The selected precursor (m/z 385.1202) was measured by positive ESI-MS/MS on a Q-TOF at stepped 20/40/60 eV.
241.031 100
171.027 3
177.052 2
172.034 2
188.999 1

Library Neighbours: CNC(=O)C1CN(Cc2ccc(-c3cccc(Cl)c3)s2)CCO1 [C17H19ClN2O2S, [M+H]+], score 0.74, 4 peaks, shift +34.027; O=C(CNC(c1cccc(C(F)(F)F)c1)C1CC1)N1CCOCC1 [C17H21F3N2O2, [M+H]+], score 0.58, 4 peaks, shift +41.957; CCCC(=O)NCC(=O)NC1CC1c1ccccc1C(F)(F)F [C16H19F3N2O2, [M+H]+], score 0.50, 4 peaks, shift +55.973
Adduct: [M+H]+
Formula: C18H19F3N2O2S
Groups: amide, tertiary amine, benzene ring, morpholine, thiophene, trifluoromethyl
Smiles: c1cc(-c2ccc(CN3CCOC(C(=O)NC)C3)s2)ccc1C(F)(F)F
